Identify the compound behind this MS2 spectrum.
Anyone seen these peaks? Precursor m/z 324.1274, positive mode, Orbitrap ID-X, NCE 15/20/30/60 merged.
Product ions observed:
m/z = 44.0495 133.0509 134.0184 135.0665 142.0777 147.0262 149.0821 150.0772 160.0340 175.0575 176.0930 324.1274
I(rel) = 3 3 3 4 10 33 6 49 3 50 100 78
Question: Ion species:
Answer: [M+H]+
Question: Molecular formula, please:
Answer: C17H17N5S
Question: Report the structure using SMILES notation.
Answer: CC(Cc1csc2ccccc12)Nc1ncnc2c1ncn2C
